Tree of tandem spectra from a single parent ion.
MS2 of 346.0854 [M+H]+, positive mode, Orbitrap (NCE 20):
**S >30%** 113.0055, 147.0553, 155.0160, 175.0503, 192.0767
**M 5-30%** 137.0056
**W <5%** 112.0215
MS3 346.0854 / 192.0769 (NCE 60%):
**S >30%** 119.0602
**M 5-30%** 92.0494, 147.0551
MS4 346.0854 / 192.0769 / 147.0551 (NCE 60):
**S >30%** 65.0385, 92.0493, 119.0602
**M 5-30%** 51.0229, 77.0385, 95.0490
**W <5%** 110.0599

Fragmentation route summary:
C16H16N3O4S+, minus C7H6O2S gives C9H10N3O2+, minus CH3NO gives C8H7N2O+
What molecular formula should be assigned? C16H15N3O4S
SMILES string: C(=O)(Cn1c(=O)[nH]c2ccccc21)NC(CC(=O)O)c1cccs1
